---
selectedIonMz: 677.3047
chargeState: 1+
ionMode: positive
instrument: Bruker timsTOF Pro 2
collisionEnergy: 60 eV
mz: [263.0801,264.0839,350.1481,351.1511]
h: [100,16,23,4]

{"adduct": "[2M+Na]+", "formula": "C18H21N3O3", "fragments": "350.1481 C18H21N3NaO3+, 263.0801 C14H12N2NaO2+", "rdbe": "10", "smiles": "Cc1ccc(Cn2cccc(NC(=O)N3CCC(O)C3)c2=O)cc1"}
